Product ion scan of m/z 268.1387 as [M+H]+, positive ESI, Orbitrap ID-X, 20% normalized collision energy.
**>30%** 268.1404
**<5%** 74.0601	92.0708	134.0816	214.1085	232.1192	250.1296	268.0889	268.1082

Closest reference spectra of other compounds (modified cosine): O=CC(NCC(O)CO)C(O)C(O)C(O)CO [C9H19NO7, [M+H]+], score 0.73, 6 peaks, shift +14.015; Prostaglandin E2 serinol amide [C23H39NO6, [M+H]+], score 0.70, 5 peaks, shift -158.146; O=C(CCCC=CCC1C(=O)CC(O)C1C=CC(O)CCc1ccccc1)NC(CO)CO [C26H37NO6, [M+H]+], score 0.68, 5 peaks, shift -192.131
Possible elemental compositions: C10H21NO7 (-1.4 ppm), C11H22FNO3S (+3.7 ppm), C11H25NO2S2 (-4.7 ppm); 5 CHNOPSFCl formulas within 5 ppm
So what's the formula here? C10H21NO7
Ring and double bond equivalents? 1
Functional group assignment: alcohol, secondary amine
Tentative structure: C1(O)(CO)CC(NC(CO)CO)C(O)C(O)C1O
Annotated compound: voglibose
